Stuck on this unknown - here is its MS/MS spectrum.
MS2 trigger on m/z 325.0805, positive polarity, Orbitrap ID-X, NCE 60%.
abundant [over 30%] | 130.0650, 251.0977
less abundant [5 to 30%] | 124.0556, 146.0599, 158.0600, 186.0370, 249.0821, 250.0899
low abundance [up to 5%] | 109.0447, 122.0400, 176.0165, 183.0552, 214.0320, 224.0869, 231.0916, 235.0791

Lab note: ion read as [M+H]+, so M = 325.0805 - 1.0073 = 324.0732 Da.
Elemental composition C18H13FN2OS (-0.1 ppm, RDBE 13), picked from 41 formulas within 5 ppm.
With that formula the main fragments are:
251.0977 C16H12FN2+, loss of C2H2OS
250.0899 C16H11FN2+, loss of C2H3OS
249.0821 C16H10FN2+, loss of C2H4OS
186.0370 C11H8NS+, loss of C7H6FNO
146.0599 C9H8NO+, loss of C9H6FNS
130.0650 C9H8N+, loss of C9H6FNOS
124.0556 C7H7FN+, loss of C11H7NOS
Cleavage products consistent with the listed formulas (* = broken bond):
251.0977 *C(c1ccc2ccccc2n1)N(*)c1ccc(F)cc1
250.0899 *C(c1ccc2ccccc2n1)N(*)c1ccc(F)cc1
249.0821 *C(c1ccc2ccccc2n1)N(*)c1ccc(F)cc1
186.0370 *CSC(*)c1ccc2ccccc2n1
ID: O=C1CSC(c2ccc3ccccc3n2)N1c1ccc(F)cc1  FORMULA: C18H13FN2OS
